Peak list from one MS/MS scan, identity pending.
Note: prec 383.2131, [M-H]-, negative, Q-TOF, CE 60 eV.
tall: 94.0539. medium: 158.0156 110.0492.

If [M-H]- is correct, the neutral compound is 383.2131 + 1.0073 = 384.2204 Da.
Formula: C18H32N4O3S, +2.3 ppm, RDBE 5 (one of 52 candidates at 10 ppm).
Assigned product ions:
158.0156 C5H6N2O2S-, loss of C13H25N2O
94.0539 C5H6N2-, loss of C13H25N2O3S
Fragment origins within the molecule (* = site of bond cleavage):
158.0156 *S(=O)(=O)c1c(C)n[nH]c1C
94.0539 *c1c(C)n[nH]c1C
Hence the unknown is N(CC1CCOC1C(C)C)C1CCN(S(=O)(=O)c2c(C)n[nH]c2C)CC1, corresponding to C18H32N4O3S.
